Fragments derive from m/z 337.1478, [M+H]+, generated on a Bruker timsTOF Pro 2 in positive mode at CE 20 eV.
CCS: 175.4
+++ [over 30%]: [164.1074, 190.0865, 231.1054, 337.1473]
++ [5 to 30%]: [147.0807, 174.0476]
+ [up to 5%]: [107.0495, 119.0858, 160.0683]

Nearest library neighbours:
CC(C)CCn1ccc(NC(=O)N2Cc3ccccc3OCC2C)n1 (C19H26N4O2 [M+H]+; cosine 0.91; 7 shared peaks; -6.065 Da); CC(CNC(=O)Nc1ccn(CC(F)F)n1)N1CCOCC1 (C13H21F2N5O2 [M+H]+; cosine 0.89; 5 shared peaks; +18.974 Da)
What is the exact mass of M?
336.1398
Neutral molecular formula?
C16H18F2N4O2
Top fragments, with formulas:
231.1054 C9H13F2N4O+, 190.0865 C11H12NO2+, 174.0476 C6H6F2N3O+, 164.1074 C10H14NO+, 147.0807 C10H11O+
Structure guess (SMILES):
CC1COc2ccccc2CN1C(=O)Nc1ccn(CC(F)F)n1
